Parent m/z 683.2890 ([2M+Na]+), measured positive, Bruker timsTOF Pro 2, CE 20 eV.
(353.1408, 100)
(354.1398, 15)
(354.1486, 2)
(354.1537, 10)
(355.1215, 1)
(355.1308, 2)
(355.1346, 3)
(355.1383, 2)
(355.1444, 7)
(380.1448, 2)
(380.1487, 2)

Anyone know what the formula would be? C17H22N4OS.
